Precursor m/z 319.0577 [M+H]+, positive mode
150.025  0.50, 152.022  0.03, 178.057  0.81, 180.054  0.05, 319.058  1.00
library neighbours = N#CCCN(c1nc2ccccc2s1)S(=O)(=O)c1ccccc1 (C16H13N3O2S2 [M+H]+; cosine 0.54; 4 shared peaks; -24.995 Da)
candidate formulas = C13H15ClO7 (-0.7 ppm), C15H14N2O2S2 (+2.4 ppm), C9H16F2N2O4S2 (-4.8 ppm), C10H14F3O6P (+7.6 ppm); 88 CHNOPSFCl formulas within 10 ppm
formula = C15H14N2O2S2
fragments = 178.057 C9H10N2S+, 150.025 C7H6N2S+
groups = sulfonamide, benzene ring, thiazole
smiles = c12ccccc1nc(N(CC)S(=O)(=O)c1ccccc1)s2
instrument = Bruker timsTOF Pro 2
collision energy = 20 eV
ccs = 167.7
